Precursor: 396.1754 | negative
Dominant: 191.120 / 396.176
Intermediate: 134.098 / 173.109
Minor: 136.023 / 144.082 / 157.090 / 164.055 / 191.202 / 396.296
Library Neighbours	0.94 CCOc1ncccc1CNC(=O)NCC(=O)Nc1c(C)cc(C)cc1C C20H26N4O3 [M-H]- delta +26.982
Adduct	[M-H]-
Neutral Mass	397.1824
Formula	C22H27N3O2S
Fragments	191.120 C11H15N2O-, 173.109 C11H13N2-, 164.055 C9H10NS-, 144.082 C10H10N-, 136.023 C7H6NS-, 134.098 C9H12N-
Rdbe	11
Groups	amide; aniline nitrogen; thioether; benzene ring
Smiles	Cc1cc(C)c(NC(=O)CNC(=O)CN2CCCSc3ccccc32)c(C)c1
Name	2-(2,3,4,5-tetrahydro-1,5-benzothiazepin-5-yl)-N-{[(2,4,6-trimethylphenyl)carbamoyl]methyl}acetamide
Instrument	Bruker timsTOF Pro 2
Collision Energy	20/40/60 eV combined
Ccs	199.9
